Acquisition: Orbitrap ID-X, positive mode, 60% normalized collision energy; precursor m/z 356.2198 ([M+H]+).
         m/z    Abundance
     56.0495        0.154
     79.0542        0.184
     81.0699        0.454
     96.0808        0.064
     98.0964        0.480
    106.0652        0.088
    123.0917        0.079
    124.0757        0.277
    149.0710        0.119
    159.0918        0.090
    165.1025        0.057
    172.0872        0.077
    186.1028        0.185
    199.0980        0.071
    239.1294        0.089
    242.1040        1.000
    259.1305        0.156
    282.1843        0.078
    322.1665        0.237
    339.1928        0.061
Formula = C18H25N7O
Class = Organic acids and derivatives > Carboxylic acids and derivatives > Carboxylic acid derivatives
Smiles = Cc1ccc(Nc2cc(NC3CCCCC3N)nnc2C(N)=O)nc1C
